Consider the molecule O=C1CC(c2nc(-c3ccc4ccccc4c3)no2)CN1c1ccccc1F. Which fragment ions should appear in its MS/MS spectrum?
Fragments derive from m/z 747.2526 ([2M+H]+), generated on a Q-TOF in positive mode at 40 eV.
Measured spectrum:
124.0560 = 0.51 = C7H7FN+
169.0758 = 0.20 = C11H9N2+
178.0666 = 1.00 = C10H9FNO+
206.0615 = 0.65
251.0812 = 0.14 = C15H11N2O2+
374.1299 = 0.94 = C22H17FN3O2+
